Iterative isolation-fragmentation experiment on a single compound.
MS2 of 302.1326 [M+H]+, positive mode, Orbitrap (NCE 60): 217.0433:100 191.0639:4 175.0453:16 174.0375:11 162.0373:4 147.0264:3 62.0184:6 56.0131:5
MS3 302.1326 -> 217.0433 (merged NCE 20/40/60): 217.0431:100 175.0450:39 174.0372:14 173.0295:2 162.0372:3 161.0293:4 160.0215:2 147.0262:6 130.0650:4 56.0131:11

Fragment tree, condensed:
C16H20N3OS+ -(C5H11N)-> C11H9N2OS+
Formula: C16H19N3OS
Smiles: O=C(NCc1cncc(-c2cccs2)c1)NC1CCCC1
